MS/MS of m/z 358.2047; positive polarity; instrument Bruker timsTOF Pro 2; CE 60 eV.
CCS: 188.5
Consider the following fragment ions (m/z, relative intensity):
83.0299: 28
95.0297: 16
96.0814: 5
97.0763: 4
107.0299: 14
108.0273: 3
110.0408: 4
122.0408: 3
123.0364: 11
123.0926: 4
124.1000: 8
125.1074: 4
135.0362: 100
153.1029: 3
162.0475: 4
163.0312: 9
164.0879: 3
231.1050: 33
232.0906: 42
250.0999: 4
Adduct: [M+H]+
Fragments: 232.0906 C12H11FN3O+, 231.1050 C12H12FN4+, 95.0297 C6H4F+
Formula: C19H24FN5O
Rdbe: 10
Groups: amide; tertiary amine; benzene ring; piperazine; pyrrolidine; aryl fluoride
Smiles: CCCc1nc(C(=O)N2CCN3CCCC3C2)nn1-c1ccccc1F
Name: 1-(2-fluorophenyl)-3-{octahydropyrrolo[1,2-a]pyrazine-2-carbonyl}-5-propyl-1H-1,2,4-triazole
